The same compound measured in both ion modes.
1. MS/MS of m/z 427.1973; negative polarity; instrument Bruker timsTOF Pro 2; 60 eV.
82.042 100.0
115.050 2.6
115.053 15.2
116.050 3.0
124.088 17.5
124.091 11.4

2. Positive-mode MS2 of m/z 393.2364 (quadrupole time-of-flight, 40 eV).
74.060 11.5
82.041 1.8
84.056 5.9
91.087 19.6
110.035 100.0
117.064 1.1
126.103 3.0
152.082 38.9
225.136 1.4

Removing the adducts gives 392.2279 from 427.1973 as [M+Cl]-; 392.2291 from 393.2364 as [M+H]+.
Chemical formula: C17H28N8O3
Q: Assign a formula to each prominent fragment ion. from the [M+Cl]- precursor, 124.088 C6H10N3-, 115.053 C4H7N2O2-, 82.042 C3H4N3-
Canonical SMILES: CC(C)n1nccc1NC(=O)NCC(O)CNC(=O)Nc1ccnn1C(C)C
